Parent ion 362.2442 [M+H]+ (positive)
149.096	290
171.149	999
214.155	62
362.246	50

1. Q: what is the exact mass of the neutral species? 361.2365
2. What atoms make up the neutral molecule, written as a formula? C20H31N3O3
3. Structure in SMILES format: COc1ccc(C)cc1C(C)NC(=O)N1CCN(C2CCOCC2)CC1
4. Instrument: Orbitrap ID-X
5. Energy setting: NCE 15%
